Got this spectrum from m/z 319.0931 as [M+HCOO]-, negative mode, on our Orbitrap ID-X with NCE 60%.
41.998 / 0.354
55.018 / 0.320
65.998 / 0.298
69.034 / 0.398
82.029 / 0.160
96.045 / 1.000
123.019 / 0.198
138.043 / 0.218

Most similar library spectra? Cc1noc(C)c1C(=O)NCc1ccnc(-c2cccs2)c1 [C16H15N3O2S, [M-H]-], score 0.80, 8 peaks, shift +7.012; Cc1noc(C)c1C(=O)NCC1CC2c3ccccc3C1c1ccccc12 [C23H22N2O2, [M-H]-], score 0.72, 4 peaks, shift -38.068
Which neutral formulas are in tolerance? C14H14N2O4 (-1.7 ppm), C9H14F4N2O3 (+3.1 ppm), C15H15FN2S (+3.3 ppm); 12 CHNOPSFCl formulas within 5 ppm
What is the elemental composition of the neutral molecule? C14H14N2O4
Which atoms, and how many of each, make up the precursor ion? C15H15N2O6-
Fragment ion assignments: 123.019 C5H3N2O2-, 96.045 C5H6NO-, 41.998 CNO-
Unsaturation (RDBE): 9
Inferred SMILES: Cc1noc(C)c1C(=O)NCc1cccc(C(=O)O)c1
What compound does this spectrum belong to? 3-{[(3,5-dimethyl-1,2-oxazol-4-yl)formamido]methyl}benzoic acid
